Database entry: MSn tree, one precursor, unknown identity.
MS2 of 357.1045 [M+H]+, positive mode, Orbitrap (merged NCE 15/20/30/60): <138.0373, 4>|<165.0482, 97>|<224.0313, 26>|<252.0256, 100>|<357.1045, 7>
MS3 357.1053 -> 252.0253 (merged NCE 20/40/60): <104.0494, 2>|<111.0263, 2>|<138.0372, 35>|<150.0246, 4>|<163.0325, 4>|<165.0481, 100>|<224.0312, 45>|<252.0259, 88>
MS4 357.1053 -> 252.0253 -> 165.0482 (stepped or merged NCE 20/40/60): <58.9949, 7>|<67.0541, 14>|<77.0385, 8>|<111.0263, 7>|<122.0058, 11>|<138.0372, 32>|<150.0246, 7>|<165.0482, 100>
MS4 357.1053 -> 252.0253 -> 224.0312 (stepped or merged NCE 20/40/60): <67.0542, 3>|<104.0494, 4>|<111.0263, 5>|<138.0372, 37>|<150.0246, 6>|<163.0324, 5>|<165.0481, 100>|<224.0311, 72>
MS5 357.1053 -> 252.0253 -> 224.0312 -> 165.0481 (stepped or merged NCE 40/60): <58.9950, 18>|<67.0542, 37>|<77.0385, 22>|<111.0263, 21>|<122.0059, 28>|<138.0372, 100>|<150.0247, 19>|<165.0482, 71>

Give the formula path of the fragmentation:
C14H21N4O3S2+ -(C4H11NO2)-> C10H10N3OS2+ -(C2HNOS)-> C8H9N2S+
C14H21N4O3S2+ -(C4H11NO2)-> C10H10N3OS2+ -(CO)-> C9H10N3S2+ -(CHNS)-> C8H9N2S+
{"formula": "C14H20N4O3S2", "smiles": "Cc1sc2nc(SCC(=O)NCCOCCO)nc(N)c2c1C"}
